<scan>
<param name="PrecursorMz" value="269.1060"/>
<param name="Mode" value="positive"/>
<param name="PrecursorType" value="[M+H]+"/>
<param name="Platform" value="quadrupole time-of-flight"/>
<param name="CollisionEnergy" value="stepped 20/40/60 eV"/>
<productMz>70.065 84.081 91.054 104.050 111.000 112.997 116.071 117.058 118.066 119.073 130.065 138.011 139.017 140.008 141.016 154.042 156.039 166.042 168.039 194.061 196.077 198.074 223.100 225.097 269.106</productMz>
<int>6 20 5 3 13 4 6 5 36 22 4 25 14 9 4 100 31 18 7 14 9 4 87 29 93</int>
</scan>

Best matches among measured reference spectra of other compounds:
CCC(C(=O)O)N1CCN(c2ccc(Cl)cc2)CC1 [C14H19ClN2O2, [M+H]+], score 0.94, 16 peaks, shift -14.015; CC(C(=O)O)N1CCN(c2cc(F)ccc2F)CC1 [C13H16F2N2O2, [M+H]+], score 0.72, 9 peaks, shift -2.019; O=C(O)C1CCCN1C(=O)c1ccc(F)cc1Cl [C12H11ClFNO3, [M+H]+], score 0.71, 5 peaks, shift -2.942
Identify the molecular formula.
C13H17ClN2O2
Tentative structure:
CC(C(=O)O)N1CCN(c2ccc(Cl)cc2)CC1
